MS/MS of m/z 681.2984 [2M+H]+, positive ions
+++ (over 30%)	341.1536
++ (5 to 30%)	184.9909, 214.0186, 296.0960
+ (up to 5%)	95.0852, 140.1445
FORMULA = C16H24N2O4S
FRAGMENTS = 296.0960 C14H18NO4S+; 184.9909 C7H5O4S+
GROUPS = tertiary amine, sulfonamide, benzene ring
SMILES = C1(NS(=O)(=O)c2ccc3c(c2)OCO3)CCC(CN(C)C)CC1
INSTRUMENT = Bruker timsTOF Pro 2
COLLISION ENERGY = stepped 20/40/60 eV
CCS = 261.7
